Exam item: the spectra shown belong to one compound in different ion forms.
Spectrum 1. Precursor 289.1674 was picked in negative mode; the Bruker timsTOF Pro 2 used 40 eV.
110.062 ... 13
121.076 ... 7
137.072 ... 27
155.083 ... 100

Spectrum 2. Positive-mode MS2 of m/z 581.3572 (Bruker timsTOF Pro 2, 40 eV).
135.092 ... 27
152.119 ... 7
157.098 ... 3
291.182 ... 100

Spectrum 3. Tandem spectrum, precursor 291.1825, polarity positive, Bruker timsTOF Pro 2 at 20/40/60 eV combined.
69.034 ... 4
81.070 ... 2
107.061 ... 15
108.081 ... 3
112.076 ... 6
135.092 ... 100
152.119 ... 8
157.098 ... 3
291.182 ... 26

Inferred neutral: 290.1747 from 289.1674 as [M-H]-, 290.1750 from 581.3572 as [2M+H]+, 290.1752 from 291.1825 as [M+H]+
1. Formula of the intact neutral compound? C15H22N4O2
2. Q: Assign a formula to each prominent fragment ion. from the [M+H]+ precursor, 152.119 C8H14N3+, 135.092 C8H11N2+, 112.076 C6H10NO+, 107.061 C6H7N2+, 69.034 C4H5O+
3. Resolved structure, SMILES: CC1CC(=O)NC(C(=O)NCc2[nH]nc3c2CCCC3)C1
